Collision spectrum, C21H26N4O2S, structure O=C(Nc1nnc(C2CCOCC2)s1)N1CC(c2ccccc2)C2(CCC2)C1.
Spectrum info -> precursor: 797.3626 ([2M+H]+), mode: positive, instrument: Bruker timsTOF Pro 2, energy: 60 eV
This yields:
399.185 999
188.146 215
212.049 137
214.127 80
171.116 68
